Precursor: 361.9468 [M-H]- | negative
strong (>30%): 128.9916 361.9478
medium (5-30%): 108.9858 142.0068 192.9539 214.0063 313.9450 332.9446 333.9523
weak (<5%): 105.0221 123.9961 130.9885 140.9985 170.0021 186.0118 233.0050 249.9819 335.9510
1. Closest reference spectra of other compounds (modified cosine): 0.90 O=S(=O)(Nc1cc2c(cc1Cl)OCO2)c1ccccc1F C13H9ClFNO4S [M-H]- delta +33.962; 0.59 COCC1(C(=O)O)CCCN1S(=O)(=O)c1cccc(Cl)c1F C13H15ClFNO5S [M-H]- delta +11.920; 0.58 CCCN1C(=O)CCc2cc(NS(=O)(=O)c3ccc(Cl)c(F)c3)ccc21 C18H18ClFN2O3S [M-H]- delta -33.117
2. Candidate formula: C13H8Cl2FNO4S
3. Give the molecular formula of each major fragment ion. 333.9523 C12H7Cl2FNO3S-; 192.9539 C6H3ClFO2S-; 128.9916 C6H3ClF-
4. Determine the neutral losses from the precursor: CO (carbon monoxide) to 333.9523
5. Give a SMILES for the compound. O=S(=O)(Nc1cc2c(cc1Cl)OCO2)c1ccc(Cl)cc1F
6. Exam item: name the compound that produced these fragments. 4-chloro-N-(6-chloro-1,3-dioxaindan-5-yl)-2-fluorobenzene-1-sulfonamide
7. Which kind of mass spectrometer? Bruker timsTOF Pro 2
8. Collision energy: 20/40/60 eV combined
9. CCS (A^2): 171.8
